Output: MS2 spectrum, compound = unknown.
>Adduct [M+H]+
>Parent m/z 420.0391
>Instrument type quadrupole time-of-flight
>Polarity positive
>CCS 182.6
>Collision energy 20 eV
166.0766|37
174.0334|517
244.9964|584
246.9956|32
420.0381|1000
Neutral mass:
419.0303
Precursor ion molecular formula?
C18H19BrN3O2S+
Neutral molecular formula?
C18H18BrN3O2S
What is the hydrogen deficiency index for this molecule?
11
Detected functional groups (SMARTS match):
sulfonamide, benzene ring, pyrazole, aryl bromide
Proposed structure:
CN(C(c1ccccc1)c1ccccc1Br)S(=O)(=O)c1ccnn1C
Compound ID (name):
N-[(2-bromophenyl)(phenyl)methyl]-N,1-dimethyl-1H-pyrazole-5-sulfonamide
